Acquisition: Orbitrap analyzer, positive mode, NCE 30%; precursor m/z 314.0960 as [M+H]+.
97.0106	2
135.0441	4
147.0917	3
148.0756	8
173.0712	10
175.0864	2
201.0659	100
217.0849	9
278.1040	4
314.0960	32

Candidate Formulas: C16H15N3O2S (+0.7 ppm), C24H11N (-1.4 ppm), C9H15N9S2 (-1.5 ppm), C10H18Cl2FN5O (+4.7 ppm); 25 CHNOPSFCl formulas within 5 ppm
Formula: C16H15N3O2S
Fragments: 217.0849 C11H11N3O2+; 201.0659 C11H9N2O2+; 173.0712 C10H9N2O+
Smiles: O=C(NCc1ccnc(-c2ccco2)c1)NCc1cccs1
